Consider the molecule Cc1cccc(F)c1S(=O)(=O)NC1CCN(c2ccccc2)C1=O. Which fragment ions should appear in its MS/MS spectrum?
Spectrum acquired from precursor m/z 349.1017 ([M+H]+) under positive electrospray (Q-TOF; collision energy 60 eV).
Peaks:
Product m/z:
157.013; 132.081; 130.066; 129.018; 123.061; 118.066; 117.058; 115.055; 109.046; 109.012; 106.066; 105.058; 104.051; 96.038; 93.058; 89.040; 85.046; 83.030; 79.056; 77.040
Rel. Int.:
16; 6; 27; 16; 4; 7; 8; 3; 100; 17; 76; 13; 24; 12; 12; 7; 8; 52; 7; 25
CCS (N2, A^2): 178.9
